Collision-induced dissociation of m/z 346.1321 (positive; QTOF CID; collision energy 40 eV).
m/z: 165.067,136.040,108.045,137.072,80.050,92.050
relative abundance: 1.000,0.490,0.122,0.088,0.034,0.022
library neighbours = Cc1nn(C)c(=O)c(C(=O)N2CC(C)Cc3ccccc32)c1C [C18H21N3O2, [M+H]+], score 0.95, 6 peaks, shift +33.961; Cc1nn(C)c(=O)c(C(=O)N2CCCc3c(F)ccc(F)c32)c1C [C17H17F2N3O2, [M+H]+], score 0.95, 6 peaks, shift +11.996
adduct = [M+H]+
neutral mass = 345.1244
candidate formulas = C18H20ClN3O2 (+1.2 ppm), C10H18F3N5O5 (-3.4 ppm), C24H15N3 (-5.1 ppm), C10H17FN9O2P (+6.2 ppm); 64 CHNOPSFCl formulas within 10 ppm
formula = C18H20ClN3O2
fragments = 165.067 C8H9N2O2+, 136.040 C7H6NO2+, 108.045 C6H6NO+
rdbe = 10
smiles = Cc1nn(C)c(=O)c(C(=O)N2CC(C)(C)c3c(Cl)cccc32)c1C
